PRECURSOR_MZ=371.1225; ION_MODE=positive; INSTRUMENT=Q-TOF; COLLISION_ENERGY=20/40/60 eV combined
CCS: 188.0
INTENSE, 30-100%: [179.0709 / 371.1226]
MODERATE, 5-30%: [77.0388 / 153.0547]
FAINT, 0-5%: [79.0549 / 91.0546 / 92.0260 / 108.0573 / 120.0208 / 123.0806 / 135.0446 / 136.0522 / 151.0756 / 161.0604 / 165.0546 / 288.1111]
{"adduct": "[M+H]+", "formula": "C17H17F3N2O4", "fragments": "153.0547 C8H9O3+, 120.0208 C7H4O2+, 77.0388 C6H5+", "smiles": "COc1cc(CNc2ccc(OCC(F)(F)F)nc2)cc2c1OCCO2"}
